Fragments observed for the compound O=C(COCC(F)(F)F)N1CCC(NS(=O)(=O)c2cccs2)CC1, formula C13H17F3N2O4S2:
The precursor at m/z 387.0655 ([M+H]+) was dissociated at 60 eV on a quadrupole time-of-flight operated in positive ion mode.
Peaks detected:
strong (>30%): 84.0811 [C5H10N+] 113.0216 [C3H4F3O+]
medium (5-30%): 82.0651 [C5H8N+] 83.0105 [C2H2F3+] 96.0815 [C6H10N+] 98.9903 146.9580
weak (<5%): 67.0545 [C5H7+] 68.0496 [C4H6N+] 80.0494 [C5H6N+] 82.9952 [C4H3S+] 98.0965 [C6H12N+] 142.0485 [C4H7F3NO+] 196.0946 [C8H13F3NO+]
Ion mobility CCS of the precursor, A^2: 178.4
